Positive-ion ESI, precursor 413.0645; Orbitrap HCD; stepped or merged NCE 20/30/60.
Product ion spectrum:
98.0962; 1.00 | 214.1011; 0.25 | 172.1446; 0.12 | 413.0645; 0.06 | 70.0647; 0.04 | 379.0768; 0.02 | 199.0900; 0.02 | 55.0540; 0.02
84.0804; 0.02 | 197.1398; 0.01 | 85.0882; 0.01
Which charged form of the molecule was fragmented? [M+H]+
What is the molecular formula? C16H21BrN4O2S
Canonical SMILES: N(NC(=S)NC(=O)c1ccc(Br)cc1)C(=O)CCN1CCCCC1
